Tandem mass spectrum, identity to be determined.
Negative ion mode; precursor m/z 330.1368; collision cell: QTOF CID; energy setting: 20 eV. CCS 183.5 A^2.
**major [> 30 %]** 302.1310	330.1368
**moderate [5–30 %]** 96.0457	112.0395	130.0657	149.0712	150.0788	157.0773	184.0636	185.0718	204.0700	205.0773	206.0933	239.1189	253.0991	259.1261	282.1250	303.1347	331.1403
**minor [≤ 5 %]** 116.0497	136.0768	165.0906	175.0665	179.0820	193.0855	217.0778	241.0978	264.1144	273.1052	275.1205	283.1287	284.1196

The [M-H]- assignment implies a neutral mass of 330.1368 + 1.0073 = 331.1441 Da.
Neutral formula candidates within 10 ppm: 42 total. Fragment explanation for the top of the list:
C16H18FN5O2 -1.1 ppm, 94%
C17H22N3O2P -2.7 ppm, 94%
C13H19F2N5O3 -4.6 ppm, 90%
Fragments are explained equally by C16H18FN5O2 and C17H22N3O2P; identified formula C16H18FN5O2 (-1.1 ppm, RDBE 10).
The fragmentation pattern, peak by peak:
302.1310 C16H17FN3O2-, loss of nitrogen (N2)
282.1250 C16H16N3O2-, loss of FHN2
206.0933 C10H12N3O2-, loss of C6H5FN2
150.0788 C6H8N5-, loss of C10H9FO2
96.0457 C5H6NO-, loss of C11H11FN4O
Answer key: N-{1-[(2-fluorophenyl)methyl]-5-methyl-1H-1,2,3-triazol-4-yl}-3-methyl-5-oxopyrrolidine-3-carboxamide (C16H18FN5O2); SMILES Cc1c(NC(=O)C2(C)CNC(=O)C2)nnn1Cc1ccccc1F
Mirror-image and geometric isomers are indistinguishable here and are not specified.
